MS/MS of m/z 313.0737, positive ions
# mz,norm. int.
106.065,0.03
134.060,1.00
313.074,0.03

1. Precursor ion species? [M+H]+
2. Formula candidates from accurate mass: C17H13ClN2O2 (-0.4 ppm), C8H14F5N2O3P (+0.7 ppm), C8H15ClFN6O2P (-0.8 ppm), C9H15Cl2FN6O (-1.3 ppm), C9H17ClN4O4S (+1.7 ppm); 33 CHNOPSFCl formulas within 5 ppm
3. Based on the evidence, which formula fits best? C17H13ClN2O2
4. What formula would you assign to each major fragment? 134.060 C8H8NO+; 106.065 C7H8N+
5. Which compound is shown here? 7-chloro-4-quinolinyl methyl(phenyl)carbamate
6. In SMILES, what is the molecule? CN(C(=O)Oc1ccnc2cc(Cl)ccc12)c1ccccc1
7. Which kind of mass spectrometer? Orbitrap ID-X
8. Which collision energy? NCE 20
